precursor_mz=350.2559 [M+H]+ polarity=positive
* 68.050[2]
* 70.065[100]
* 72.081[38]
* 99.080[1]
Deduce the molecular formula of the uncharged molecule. C18H31N5O2
So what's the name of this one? N-{1-[2-(dimethylamino)ethyl]-1H-pyrazol-3-yl}-1-(3,3-dimethylbutanoyl)pyrrolidine-2-carboxamide
Molecular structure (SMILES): CN(C)CCn1ccc(NC(=O)C2CCCN2C(=O)CC(C)(C)C)n1
Instrument: Bruker timsTOF Pro 2
Collision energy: 60 eV
CCS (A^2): 190.1
